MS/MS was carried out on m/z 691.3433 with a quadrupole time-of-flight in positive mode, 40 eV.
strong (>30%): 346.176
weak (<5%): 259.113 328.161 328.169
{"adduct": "[2M+H]+", "formula": "C18H23N3O4", "fragments": "346.176 C18H24N3O4+"}
